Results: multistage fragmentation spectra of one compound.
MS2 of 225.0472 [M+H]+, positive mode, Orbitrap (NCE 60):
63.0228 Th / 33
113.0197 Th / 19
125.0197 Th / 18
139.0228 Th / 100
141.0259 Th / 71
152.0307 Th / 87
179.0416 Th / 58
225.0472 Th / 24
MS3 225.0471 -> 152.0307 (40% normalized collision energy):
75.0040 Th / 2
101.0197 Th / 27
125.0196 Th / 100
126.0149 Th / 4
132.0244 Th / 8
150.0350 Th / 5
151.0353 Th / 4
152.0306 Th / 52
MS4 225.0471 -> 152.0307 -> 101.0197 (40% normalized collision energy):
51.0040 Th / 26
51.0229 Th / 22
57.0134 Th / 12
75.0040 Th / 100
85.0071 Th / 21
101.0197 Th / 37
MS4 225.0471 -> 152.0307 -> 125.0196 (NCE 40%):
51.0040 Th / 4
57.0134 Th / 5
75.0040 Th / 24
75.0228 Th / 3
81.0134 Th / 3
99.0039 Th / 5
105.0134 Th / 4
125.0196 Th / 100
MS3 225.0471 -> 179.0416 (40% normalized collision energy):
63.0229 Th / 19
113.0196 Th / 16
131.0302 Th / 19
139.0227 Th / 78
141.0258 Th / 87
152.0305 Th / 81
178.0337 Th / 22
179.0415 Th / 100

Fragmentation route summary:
C10H7F2N2O2+ -(CH2O2)-> C9H5F2N2+
FORMULA	C10H6F2N2O2
SMILES	O=C(O)c1ccn(-c2c(F)cccc2F)n1
NAME	1-(2,6-difluorophenyl)-1H-pyrazole-3-carboxylic acid
